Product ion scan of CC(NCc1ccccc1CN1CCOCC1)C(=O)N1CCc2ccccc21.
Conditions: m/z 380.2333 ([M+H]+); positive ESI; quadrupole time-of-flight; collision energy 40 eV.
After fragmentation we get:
105.0707/0.77; 146.0973/0.65; 148.1122/0.05; 188.1077/0.03; 190.1235/1.00
CCS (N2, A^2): 189.8
